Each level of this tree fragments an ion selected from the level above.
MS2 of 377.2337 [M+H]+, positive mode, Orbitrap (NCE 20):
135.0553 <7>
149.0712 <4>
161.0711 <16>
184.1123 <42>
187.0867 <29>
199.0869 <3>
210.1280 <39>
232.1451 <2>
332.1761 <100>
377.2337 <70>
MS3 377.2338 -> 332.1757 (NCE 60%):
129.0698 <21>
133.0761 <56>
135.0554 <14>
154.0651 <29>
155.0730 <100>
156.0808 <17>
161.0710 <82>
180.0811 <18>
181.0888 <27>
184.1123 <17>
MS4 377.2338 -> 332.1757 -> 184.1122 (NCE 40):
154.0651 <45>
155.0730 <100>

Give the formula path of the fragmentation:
C23H29N4O+ -(C2H7N)-> C21H22N3O+ -(C8H8N2O)-> C13H14N+
Formula:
C23H28N4O
Any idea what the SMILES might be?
CCc1cccc2c(C3CCN(c4ncccc4C(=O)N(C)C)CC3)c[nH]c12
